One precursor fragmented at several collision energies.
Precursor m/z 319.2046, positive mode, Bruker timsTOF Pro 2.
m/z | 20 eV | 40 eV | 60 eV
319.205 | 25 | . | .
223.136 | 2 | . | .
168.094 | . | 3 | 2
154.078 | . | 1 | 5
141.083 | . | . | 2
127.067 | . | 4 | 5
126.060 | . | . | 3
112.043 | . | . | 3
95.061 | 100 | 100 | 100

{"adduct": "[M+H]+", "fragments": "95.061 C5H7N2+", "formula": "C16H23FN6", "smiles": "n1cc(CN2CCCN(c3ncnc(CC)c3F)CC2)cn1C"}
